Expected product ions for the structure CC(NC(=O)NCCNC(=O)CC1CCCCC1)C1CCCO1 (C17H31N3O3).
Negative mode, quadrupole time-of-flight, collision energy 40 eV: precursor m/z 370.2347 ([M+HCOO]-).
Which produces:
30-100%: 183.151 [C10H19N2O-]
5-30%: 133.016 / 210.048 / 252.095
0-5%: 90.011 / 183.068 / 185.030 / 209.048 / 209.051
CCS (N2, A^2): 195.9
